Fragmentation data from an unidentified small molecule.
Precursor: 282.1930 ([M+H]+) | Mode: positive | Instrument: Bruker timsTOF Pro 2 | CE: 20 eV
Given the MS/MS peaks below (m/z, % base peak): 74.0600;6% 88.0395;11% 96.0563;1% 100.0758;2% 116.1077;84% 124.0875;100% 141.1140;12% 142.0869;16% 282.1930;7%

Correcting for [M+H]+, the parent compound comes out at 282.1930 - 1.0073 = 281.1857 Da.
For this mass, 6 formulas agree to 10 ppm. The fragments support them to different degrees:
C13H23N5O2 +2.0 ppm, 100%
C10H24FN5O3 -2.1 ppm, 88%
C11H28N3O3P -3.9 ppm, 50%
C12H28ClN3O2 -4.6 ppm, 39%
C12H27NO6 +6.7 ppm, 39%
C13H23N5O2 explains the most fragment signal, so it is taken as the formula (+2.0 ppm, 5 rings plus double bonds).
Taking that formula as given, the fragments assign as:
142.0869 C7H12NO2+, loss of C6H12N4
141.1140 C6H13N4+, loss of C7H11NO2
124.0875 C6H10N3+, loss of C7H14N2O2
116.1077 C6H14NO+, loss of C7H10N4O
88.0395 C3H6NO2+, loss of C10H18N4
74.0600 C3H8NO+, loss of C10H16N4O
Bond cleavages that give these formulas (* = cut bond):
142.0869 *C(=O)N(CCO)C1CCC1
141.1140 *NCc1nn(CC)nc1C
124.0875 *Cc1nn(CC)nc1C
116.1077 *N(CCO)C1CCC1
The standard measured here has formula C13H23N5O2 and structure CCn1nc(C)c(CNC(=O)N(CCO)C2CCC2)n1.
